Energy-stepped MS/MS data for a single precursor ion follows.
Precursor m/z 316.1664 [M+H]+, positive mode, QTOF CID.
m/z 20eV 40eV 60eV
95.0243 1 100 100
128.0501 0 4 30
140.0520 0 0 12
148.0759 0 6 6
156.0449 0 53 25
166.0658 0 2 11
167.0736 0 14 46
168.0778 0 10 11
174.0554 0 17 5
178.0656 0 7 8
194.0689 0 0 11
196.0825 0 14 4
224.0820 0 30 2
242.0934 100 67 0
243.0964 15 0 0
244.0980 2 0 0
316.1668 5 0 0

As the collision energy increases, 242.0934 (C13H12N3O2+) gives way to 95.0243 (C4H3N2O+) as the dominant ion.
Q: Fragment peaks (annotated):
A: 242.0934 C13H12N3O2+, 224.0820 C13H10N3O+, 174.0554 C10H8NO2+, 156.0449 C10H6NO+, 128.0501 C9H6N+, 95.0243 C4H3N2O+
Q: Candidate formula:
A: C17H21N3O3
Q: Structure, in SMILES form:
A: CCc1cccc(C(=O)OC)c1NC(=O)c1ccnn1C(C)C
Q: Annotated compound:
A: methyl 3-ethyl-2-[1-(propan-2-yl)-1H-pyrazole-5-amido]benzoate
